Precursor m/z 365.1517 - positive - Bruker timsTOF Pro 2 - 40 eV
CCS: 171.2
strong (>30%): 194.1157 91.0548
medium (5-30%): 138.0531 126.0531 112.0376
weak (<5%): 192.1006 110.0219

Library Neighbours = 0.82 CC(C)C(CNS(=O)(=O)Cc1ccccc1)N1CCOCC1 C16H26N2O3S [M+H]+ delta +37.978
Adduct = [M+H]+
Formula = C16H23F3N2O2S
Fragments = 194.1157 C9H15F3N+, 192.1006 C9H13F3N+, 138.0531 C5H7F3N+, 126.0531 C4H7F3N+, 112.0376 C3H5F3N+
Smiles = CC(NS(=O)(=O)Cc1ccccc1)C1CCN(CC(F)(F)F)CC1
